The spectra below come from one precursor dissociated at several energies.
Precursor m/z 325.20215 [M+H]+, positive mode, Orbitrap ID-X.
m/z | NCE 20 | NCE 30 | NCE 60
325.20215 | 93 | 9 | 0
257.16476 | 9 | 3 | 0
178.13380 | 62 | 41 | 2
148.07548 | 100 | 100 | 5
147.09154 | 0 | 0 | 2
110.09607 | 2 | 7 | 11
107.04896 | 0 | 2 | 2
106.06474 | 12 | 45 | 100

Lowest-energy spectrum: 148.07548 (C9H10NO+) on top. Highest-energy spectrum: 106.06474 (C7H8N+) on top.
Neutral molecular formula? C19H24N4O
SMILES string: CC(=O)Nc1ccc(CN2C3CCC2CC(n2cccn2)C3)cc1
